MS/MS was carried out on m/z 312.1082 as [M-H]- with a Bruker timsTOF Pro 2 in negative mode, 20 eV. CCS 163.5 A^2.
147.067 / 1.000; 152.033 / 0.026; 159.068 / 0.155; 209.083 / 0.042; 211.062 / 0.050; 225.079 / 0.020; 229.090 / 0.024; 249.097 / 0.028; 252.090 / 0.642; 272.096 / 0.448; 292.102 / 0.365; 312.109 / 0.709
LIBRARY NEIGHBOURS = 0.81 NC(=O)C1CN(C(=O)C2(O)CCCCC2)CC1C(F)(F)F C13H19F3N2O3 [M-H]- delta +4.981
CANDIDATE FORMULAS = C13H14F3N5O (+1.4 ppm), C15H20FNO3S (+2.2 ppm), C11H19F3N3O2P (-3.9 ppm), C13H20ClN5S (+8.6 ppm); 38 CHNOPSFCl formulas within 10 ppm
FORMULA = C13H14F3N5O
FRAGMENTS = 292.102 C13H12F2N5O-, 272.096 C13H11FN5O-, 252.090 C13H10N5O-, 159.068 C8H7N4-, 147.067 C7H7N4-
NEUTRAL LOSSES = FH (hydrogen fluoride) to 292.102
GROUPS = amide, nitrile, pyrrolidine, trifluoromethyl
SMILES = Cc1nnc(N2CC(C(N)=O)C(C(F)(F)F)C2)c(C#N)c1C
